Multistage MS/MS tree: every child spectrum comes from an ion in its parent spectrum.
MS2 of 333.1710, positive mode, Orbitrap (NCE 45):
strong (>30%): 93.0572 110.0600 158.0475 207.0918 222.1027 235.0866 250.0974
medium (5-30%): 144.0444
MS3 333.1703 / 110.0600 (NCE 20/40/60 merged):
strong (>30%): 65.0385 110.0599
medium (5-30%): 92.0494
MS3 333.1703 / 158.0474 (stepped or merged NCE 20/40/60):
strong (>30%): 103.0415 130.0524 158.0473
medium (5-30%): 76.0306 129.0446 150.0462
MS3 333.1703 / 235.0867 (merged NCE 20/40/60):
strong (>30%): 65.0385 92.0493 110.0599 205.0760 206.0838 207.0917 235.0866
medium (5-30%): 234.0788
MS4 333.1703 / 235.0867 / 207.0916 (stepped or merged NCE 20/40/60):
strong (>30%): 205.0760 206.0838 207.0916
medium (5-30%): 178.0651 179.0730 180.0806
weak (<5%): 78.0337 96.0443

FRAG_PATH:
C20H21N4O+, minus C14H13N3 gives C6H8NO+
C20H21N4O+, minus C5H10N2 gives C15H11N2O+, minus CO gives C14H11N2+
- Ion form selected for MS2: [M+H]+
- What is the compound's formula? C20H20N4O
- What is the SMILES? c1(CCCC)nnc(-c2cc3ccccc3n2Cc2ccccn2)o1
